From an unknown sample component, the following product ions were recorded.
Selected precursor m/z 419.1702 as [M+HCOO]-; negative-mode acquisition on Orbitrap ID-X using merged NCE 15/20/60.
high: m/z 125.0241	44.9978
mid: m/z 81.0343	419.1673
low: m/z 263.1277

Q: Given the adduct [M+HCOO]-, what is the neutral mass? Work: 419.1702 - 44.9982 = 374.1720 Da.
The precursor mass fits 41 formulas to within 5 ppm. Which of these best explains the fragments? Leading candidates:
C17H30F4S2 -1.4 ppm, 100%
C21H26O6 -2.5 ppm, 100%
C17H23ClN8 -3.8 ppm, 100%
C19H25F3O4 +4.0 ppm, 100%
Parsimony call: C21H26O6 (-2.5 ppm, RDBE 9) beats C17H30F4S2, which covers the fragments equally but needs more heteroatom kinds.
Interpretation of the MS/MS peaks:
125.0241 C6H5O3-, loss of C16H22O5
81.0343 C5H5O-, loss of C17H22O7
44.9978 CHO2-, loss of C21H26O6
Best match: Ustusolate e (C21H26O6), SMILES CC1(C)CCCC2(C)C1C(OC(=O)C=CC=CC=O)C=C1COC(=O)C12O
NP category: Terpenoids; Sesquiterpenoids
